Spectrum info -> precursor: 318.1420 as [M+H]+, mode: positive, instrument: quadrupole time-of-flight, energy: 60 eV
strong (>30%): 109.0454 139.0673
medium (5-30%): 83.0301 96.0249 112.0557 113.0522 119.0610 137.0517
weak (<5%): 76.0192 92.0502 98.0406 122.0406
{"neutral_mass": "317.1340", "precursor_ion": "C17H18F2N3O+", "fragments": "98.0406 C5H5FN+, 96.0249 C5H3FN+", "formula": "C17H17F2N3O", "rdbe": "10", "groups": "amide; aniline nitrogen; benzene ring; pyridine; piperazine; aryl fluoride", "name": "2-(2-fluorophenyl)-1-[4-(3-fluoropyridin-2-yl)piperazin-1-yl]ethan-1-one", "smiles": "O=C(Cc1ccccc1F)N1CCN(c2ncccc2F)CC1"}
